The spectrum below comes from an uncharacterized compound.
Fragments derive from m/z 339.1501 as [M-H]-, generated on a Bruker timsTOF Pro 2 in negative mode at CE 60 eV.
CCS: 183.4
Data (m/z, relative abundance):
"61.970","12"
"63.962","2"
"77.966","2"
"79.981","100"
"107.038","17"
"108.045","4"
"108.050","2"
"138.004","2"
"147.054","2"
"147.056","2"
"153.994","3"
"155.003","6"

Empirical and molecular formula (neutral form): C15H24N4O3S. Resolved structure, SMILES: CCCN1CCCC1CNC(=O)c1cc(S(N)(=O)=O)cnc1C.
